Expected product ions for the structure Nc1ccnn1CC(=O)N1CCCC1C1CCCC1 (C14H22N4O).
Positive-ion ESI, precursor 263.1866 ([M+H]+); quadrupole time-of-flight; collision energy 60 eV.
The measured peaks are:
M/Z, INTENSITY, label
96.057, 100, C4H6N3+
79.056, 23, C6H7+
79.030, 14, C4H3N2+
81.071, 13, C6H9+
69.046, 11, C3H5N2+
84.056, 7, C3H6N3+
124.053, 6, 
77.039, 6, C6H5+
83.049, 5, C5H7O+
95.087, 5, C7H11+
94.042, 3, C4H4N3+
68.051, 3, C4H6N+
67.031, 3, C3H3N2+
91.055, 2, C7H7+
Collision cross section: 165.5
